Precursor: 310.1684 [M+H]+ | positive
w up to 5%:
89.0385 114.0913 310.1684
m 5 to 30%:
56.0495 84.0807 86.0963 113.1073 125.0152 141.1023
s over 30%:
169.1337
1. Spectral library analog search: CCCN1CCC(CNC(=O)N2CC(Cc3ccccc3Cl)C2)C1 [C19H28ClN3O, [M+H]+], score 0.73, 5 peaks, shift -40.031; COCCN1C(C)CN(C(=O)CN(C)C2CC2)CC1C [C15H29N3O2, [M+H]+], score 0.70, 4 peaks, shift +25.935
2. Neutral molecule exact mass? 309.1608
3. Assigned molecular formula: C16H24ClN3O
4. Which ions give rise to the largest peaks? 169.1337 C9H17N2O+; 141.1023 C7H13N2O+; 84.0807 C5H10N+
5. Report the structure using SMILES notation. NC(CCNCc1ccc(Cl)cc1)C(=O)N1CCCCC1
6. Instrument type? Orbitrap ID-X, MSn scans merged into one pseudo-MS2
7. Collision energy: merged NCE 20/30/40/60
